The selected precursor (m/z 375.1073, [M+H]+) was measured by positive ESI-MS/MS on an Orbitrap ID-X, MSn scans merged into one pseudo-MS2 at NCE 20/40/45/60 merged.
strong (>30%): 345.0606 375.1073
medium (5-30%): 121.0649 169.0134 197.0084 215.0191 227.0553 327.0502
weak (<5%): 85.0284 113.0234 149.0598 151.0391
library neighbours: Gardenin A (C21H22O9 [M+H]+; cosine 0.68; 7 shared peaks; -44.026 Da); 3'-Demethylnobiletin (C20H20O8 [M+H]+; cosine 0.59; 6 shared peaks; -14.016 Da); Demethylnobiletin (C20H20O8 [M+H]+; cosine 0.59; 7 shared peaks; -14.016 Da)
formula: C19H18O8
rdbe: 11
class: Phenylpropanoids and polyketides > Flavonoids > O-methylated flavonoids
np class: Shikimates and Phenylpropanoids / Flavonoids / Flavones
smiles: COc1cccc(O)c1-c1cc(=O)c2c(O)c(OC)c(OC)c(OC)c2o1
name: Skullcapflavone II
main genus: Scutellaria
